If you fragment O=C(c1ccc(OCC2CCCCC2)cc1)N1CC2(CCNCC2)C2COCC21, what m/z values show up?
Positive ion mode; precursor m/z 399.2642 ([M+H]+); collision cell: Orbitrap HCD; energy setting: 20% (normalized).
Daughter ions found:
No.;Product m/z;abundance;Annotation
1;121.0282;5;C7H5O2+
2;133.1009;9;C10H13+
3;158.1167;3;
4;217.1221;60;C14H17O2+
5;399.2643;100;C24H35N2O3+
